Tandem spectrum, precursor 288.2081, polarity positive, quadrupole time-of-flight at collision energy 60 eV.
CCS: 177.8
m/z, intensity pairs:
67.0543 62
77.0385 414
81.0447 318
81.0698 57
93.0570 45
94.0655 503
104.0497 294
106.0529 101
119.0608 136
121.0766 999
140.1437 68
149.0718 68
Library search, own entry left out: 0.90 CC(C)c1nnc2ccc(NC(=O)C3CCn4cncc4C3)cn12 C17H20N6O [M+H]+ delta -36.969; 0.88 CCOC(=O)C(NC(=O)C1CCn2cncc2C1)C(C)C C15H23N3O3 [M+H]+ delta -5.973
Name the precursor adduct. [M+H]+
Q: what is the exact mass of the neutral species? 287.1998
Formula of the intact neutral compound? C17H25N3O
Identify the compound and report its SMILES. O=C(C1CCn2cncc2C1)N1CCC(C2CCCC2)C1
